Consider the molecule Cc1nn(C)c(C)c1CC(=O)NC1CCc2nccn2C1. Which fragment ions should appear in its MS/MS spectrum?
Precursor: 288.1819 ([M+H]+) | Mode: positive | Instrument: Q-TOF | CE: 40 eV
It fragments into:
tall, >30%: m/z 121.0765 123.0920
medium, 5-30%: m/z 95.0607 119.0611 138.1028 139.0873 288.1826
Collision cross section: 169.4
